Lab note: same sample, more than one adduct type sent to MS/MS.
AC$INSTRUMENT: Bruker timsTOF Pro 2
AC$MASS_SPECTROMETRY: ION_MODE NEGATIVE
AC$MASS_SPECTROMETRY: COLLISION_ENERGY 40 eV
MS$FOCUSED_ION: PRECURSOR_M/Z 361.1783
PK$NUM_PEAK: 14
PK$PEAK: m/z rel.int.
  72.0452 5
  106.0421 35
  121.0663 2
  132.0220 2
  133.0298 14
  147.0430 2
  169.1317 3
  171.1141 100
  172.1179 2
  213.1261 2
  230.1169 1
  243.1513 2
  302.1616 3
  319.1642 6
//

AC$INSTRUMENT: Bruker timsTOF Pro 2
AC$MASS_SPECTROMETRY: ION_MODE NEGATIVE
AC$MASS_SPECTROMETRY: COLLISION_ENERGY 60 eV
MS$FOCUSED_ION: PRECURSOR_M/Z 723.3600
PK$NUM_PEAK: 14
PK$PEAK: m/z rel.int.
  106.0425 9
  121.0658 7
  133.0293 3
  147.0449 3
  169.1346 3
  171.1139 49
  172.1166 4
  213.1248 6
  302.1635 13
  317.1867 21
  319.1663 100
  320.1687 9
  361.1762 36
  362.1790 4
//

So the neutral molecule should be 362.1856 from 361.1783 as [M-H]-; 362.1836 from 723.3600 as [2M-H]-.
{"formula": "C19H26N2O5", "fragments": "from the [M-H]- precursor, 319.1642 C17H23N2O4-; 171.1141 C8H15N2O2-; 133.0298 C8H5O2-; 106.0421 C7H6O-; 72.0452 C3H6NO-", "name": "2-(N-{1-[2-(2-methoxyphenyl)acetyl]azepan-4-yl}acetamido)acetic acid", "smiles": "COc1ccccc1CC(=O)N1CCCC(N(CC(=O)O)C(C)=O)CC1"}
